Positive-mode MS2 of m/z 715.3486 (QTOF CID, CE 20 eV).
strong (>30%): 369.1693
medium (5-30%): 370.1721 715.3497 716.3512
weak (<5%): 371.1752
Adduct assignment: [2M+Na]+
Calculate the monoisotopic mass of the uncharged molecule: 346.1794
So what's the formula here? C21H22N4O
Determine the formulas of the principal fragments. 369.1693 C21H22N4NaO+
